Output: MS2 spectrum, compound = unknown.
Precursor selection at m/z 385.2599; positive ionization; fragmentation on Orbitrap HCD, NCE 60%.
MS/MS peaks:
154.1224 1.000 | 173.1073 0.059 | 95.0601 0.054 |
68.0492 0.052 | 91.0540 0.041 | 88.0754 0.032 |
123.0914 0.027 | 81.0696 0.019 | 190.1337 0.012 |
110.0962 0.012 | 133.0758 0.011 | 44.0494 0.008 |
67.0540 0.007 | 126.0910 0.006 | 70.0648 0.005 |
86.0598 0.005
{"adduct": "[M+H]+", "fragments": "173.1073 C11H13N2+, 154.1224 C9H16NO+, 91.0540 C7H7+, 88.0754 C4H10NO+, 68.0492 C4H6N+", "formula": "C22H32N4O2", "rdbe": "9", "smiles": "Cn1nccc1C1=CC2CCC(C1)N2C(=O)CC1(N2CCOCC2)CCCC1"}
